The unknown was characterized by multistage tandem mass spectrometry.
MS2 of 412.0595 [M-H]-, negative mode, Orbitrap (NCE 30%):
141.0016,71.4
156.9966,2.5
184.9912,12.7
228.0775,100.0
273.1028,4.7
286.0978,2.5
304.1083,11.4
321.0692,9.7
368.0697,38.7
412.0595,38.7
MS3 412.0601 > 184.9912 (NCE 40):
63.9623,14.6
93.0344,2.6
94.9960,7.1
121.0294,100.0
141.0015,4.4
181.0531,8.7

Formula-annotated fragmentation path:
C19H14N3O6S- -(C12H9N3O2)-> C7H5O4S-
Q: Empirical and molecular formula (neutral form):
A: C19H15N3O6S
Q: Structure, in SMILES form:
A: Cc1cc([N+](=O)[O-])c(NS(=O)(=O)c2cccc(C(=O)O)c2)cc1-c1cccnc1
Q: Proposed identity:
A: Alofanib
